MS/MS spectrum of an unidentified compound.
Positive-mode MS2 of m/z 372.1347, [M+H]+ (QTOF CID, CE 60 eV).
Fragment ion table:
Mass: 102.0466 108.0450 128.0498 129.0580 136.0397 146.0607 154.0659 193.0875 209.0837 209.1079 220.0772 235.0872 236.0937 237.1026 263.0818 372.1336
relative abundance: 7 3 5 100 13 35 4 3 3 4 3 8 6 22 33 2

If [M+H]+ is correct, the neutral compound is 372.1347 - 1.0073 = 371.1274 Da.
Formula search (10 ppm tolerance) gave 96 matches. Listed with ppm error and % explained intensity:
C15H17N9OS -0.7 ppm, 100%
C22H17N3O3 +1.2 ppm, 100%
C19H18FN3O4 -1.9 ppm, 100%
C12H15F2N9O3 +2.2 ppm, 100%
Rather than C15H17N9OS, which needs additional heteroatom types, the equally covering C22H17N3O3 is selected (+1.2 ppm, RDBE 16).
Interpretation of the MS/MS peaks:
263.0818 C16H11N2O2+, loss of C6H7NO
237.1026 C15H13N2O+, loss of C7H5NO2
236.0937 C15H12N2O+, loss of C7H6NO2
235.0872 C15H11N2O+, loss of C7H7NO2
146.0607 C9H8NO+, loss of C13H10N2O2
136.0397 C7H6NO2+, loss of C15H12N2O
129.0580 C9H7N+, loss of C13H11N2O3
Parts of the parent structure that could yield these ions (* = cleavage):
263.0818 *C(=O)Nc1ccc(Oc2ccnc3ccccc23)cc1
237.1026 *Nc1ccc(Oc2ccnc3ccccc23)cc1
236.0937 *Nc1ccc(Oc2ccnc3ccccc23)cc1
235.0872 *Nc1ccc(Oc2ccnc3ccccc23)cc1
Pretty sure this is c1cc(NC(=O)c2c[nH]c(=O)cc2C)ccc1Oc1ccnc2ccccc12 - formula checks out as C22H17N3O3.
